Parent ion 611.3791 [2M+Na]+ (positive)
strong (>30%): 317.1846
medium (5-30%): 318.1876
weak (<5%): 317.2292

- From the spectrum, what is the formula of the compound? C16H26N2O3
- Which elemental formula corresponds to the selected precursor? C32H52N4NaO6+
- Assign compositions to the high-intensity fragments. 317.1846 C16H26N2NaO3+
- Determine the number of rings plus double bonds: 5
- Instrument: Bruker timsTOF Pro 2
- CE: 60 eV
- CCS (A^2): 254.5
